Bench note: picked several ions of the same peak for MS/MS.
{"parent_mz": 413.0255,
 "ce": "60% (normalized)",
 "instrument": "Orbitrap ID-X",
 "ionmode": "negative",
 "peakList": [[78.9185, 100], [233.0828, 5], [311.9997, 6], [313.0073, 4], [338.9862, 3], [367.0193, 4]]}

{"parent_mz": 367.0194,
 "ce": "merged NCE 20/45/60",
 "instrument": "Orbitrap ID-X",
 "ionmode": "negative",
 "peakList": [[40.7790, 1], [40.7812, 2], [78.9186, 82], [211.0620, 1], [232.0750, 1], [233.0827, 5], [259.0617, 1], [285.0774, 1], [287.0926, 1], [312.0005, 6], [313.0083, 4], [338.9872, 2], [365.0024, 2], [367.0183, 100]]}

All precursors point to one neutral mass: 368.0273 from 413.0255 as [M+HCOO]-, 368.0267 from 367.0194 as [M-H]-.
Question: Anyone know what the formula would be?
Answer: C17H13BrN4O
Question: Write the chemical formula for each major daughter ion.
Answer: from the [M+HCOO]- precursor, 367.0193 C17H12BrN4O-; 233.0828 C14H9N4-; 78.9185 Br-
Question: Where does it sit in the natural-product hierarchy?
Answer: Alkaloids > Anthranilic acid alkaloids
Question: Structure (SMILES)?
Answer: C=CC(=O)Nc1ccc2ncnc(Nc3cccc(Br)c3)c2c1
